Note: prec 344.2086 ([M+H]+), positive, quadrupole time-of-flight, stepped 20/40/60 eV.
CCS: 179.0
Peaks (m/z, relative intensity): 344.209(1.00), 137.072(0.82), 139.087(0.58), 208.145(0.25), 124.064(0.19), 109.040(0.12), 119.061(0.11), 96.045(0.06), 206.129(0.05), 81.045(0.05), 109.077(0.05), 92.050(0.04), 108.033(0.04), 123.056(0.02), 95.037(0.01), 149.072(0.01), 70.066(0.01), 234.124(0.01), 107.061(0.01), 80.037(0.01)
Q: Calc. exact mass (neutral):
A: 343.2008
Q: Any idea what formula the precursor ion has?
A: C18H26N5O2+
Q: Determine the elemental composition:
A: C18H25N5O2
Q: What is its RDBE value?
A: 9
Q: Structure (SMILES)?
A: CCCc1[nH]ncc1C(=O)N1CCC(Oc2cccnc2N(C)C)C1
